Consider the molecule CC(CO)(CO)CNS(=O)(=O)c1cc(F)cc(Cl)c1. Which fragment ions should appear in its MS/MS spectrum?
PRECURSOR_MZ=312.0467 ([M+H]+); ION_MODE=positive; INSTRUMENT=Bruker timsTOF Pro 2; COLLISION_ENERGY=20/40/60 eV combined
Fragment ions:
85.0652 (72), 108.9845 (151), 128.9909 (999), 147.0015 (33), 156.9972 (175), 192.9530 (471), 209.9785 (21), 221.9794 (750), 264.0262 (101), 276.0258 (140), 294.0358 (83), 312.0474 (27)
